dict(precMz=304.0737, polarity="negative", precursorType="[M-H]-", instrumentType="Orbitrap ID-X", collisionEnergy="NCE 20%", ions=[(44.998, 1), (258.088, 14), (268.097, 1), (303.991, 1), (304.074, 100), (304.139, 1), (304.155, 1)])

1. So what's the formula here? C16H16ClNO3
